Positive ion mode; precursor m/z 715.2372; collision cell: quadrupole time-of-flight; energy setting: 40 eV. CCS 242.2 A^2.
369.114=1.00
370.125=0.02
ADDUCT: [2M+Na]+
FORMULA: C17H16F2N4O2
